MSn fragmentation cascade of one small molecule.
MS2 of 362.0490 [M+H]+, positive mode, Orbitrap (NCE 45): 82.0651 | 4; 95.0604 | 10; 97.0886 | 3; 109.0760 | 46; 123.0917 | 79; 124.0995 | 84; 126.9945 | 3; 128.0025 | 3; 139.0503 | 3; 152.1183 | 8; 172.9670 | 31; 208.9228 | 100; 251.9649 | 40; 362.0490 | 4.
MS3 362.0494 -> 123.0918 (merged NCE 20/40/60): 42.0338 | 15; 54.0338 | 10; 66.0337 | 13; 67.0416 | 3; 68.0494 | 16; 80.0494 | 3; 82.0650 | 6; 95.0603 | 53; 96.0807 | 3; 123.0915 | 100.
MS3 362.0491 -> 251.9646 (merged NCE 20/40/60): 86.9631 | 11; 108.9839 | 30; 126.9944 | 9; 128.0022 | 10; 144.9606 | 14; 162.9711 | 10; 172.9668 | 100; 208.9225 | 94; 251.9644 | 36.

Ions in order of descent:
C14H18Cl2N3O2S+ -(C7H7Cl2NO2S)-> C7H11N2+
C14H18Cl2N3O2S+ -(C6H10N2)-> C8H8Cl2NO2S+
Formula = C14H17Cl2N3O2S
Smiles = CCn1ncc(CN(C)S(=O)(=O)c2cc(Cl)ccc2Cl)c1C
